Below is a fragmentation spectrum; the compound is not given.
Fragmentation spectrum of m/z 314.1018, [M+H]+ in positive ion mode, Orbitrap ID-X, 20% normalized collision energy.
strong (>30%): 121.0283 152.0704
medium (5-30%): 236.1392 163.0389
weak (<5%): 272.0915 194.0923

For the [M+H]+ case the neutral comes to 314.1018 - 1.0073 = 313.0945 Da.
Entry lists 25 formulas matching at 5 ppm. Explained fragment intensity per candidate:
C15H17F2NO2S -0.9 ppm, 88%
C12H16ClN5O3 +1.1 ppm, 88%
C17H15NO5 -1.6 ppm, 88%
C11H16N5O4P +1.7 ppm, 88%
C10H12FN7O4 +3.3 ppm, 88%
Equal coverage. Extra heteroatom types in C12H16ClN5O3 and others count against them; C17H15NO5 stands (-1.6 ppm, RDBE 11).
Assign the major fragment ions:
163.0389 C9H7O3+, loss of C8H9NO2
152.0704 C8H10NO2+, loss of C9H6O3
121.0283 C7H5O2+, loss of C10H11NO3
Compound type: Phenylpropanoids and polyketides > Depsides and depsidones
The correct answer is Benorilate, C17H15NO5, SMILES CC(=O)Nc1ccc(OC(=O)c2ccccc2OC(C)=O)cc1.
